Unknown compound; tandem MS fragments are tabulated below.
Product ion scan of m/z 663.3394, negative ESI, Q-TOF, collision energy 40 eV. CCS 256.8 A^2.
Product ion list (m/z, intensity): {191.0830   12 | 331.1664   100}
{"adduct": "[2M-H]-", "neutral_mass": "332.1736", "precursor_ion": "C36H47N4O8-", "fragments": "331.1664 C18H23N2O4-, 191.0830 C10H11N2O2-", "formula": "C18H24N2O4", "smiles": "CC(=O)Nc1cccc(C(=O)NC2(CC(=O)O)CCCCC2)c1C"}
